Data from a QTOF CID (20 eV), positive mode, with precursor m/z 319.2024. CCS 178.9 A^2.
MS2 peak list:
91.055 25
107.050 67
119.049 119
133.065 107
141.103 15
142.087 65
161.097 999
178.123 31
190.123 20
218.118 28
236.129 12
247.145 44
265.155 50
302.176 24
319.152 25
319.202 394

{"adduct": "[M+H]+", "formula": "C18H26N2O3", "fragments": "265.155 C14H21N2O3+, 247.145 C14H19N2O2+, 178.123 C11H16NO+, 161.097 C11H13O+, 142.087 C7H12NO2+, 133.065 C9H9O+, 119.049 C8H7O+, 107.050 C7H7O+", "smiles": "NCC1(C(=O)NCc2ccccc2OC2CCC2)CCOCC1"}
